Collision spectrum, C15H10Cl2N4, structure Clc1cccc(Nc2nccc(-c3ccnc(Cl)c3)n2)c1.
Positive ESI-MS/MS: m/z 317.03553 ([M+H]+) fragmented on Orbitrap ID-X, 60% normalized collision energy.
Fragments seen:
m/z (Th):
127.01792 138.01012 139.00546 152.02571 179.03668 190.01639 208.02695 220.08647 245.08206 246.08978 281.05893 282.06677 317.03543
intensity:
0.115 0.046 0.035 0.025 0.021 0.038 0.025 0.022 0.070 0.033 1.000 0.051 0.110
assignment:
[C6H6ClN+] - - - - [C9H5ClN3+] - - [C15H9N4+] [C15H10N4+] [C15H10ClN4+] [C15H11ClN4+] [C15H11Cl2N4+]
